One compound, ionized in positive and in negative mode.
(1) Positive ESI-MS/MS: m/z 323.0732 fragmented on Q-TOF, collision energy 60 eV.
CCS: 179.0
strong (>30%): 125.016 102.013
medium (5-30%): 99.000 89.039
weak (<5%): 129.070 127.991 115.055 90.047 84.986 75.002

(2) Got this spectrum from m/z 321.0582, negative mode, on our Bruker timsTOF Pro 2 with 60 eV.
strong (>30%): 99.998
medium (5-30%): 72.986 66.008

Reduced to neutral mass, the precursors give 322.0659 from 323.0732 as [M+H]+; 322.0655 from 321.0582 as [M-H]-.
Q: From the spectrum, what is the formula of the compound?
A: C14H15ClN4OS
Q: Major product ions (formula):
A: from the [M+H]+ precursor, 102.013 C2H4N3S+; 89.039 C7H5+
Q: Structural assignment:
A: O=C(Nc1nncs1)NC(c1ccc(Cl)cc1)C1CCC1
